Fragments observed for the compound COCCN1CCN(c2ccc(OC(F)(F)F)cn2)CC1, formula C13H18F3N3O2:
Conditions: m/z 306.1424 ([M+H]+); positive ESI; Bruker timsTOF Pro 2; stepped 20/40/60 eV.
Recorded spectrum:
[205.0589:100] = C8H8F3N2O+; [306.1430:79] = C13H19F3N3O2+; [231.0740:20] = C10H10F3N2O+; [162.0166:20] = C6H3F3NO+; [102.0916:10] = C5H12NO+; [70.0652:5] = C4H8N+; [203.0430:5] = C8H6F3N2O+; [96.0247:5]; [178.0462:4]; [179.0436:4] = C6H6F3N2O+
Ion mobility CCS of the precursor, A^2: 167.6
